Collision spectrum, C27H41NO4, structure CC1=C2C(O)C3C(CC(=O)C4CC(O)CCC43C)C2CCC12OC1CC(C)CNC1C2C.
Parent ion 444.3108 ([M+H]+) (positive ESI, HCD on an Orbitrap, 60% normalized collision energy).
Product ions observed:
m/z;Relative intensity
67.0538;0.776
70.0648;0.089
81.0695;0.316
84.0804;0.574
85.0644;0.355
93.0695;0.163
96.0804;0.093
102.0910;0.119
105.0694;0.090
107.0851;0.090
109.1008;0.968
112.0753;0.092
114.0910;1.000
126.1273;0.152
133.1007;0.116
145.1009;0.116
157.1008;0.165
159.1163;0.114
171.1165;0.112
197.1324;0.117
